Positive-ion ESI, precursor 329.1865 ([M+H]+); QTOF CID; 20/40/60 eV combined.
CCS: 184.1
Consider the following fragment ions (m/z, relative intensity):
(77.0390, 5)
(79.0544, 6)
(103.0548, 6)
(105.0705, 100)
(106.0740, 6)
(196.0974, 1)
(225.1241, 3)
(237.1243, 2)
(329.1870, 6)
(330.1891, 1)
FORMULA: C19H24N2O3
SMILES: Cc1ccc(CN2CC(C(=O)N3CC(O)(C4CC4)C3)CC2=O)cc1
